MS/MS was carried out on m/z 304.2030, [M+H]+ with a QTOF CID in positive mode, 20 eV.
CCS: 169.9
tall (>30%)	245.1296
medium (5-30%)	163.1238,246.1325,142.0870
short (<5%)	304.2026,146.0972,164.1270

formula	C17H25N3O2
smiles	c1(C2CCN(C(=O)CCC(=O)NCCC)CC2)ccccn1
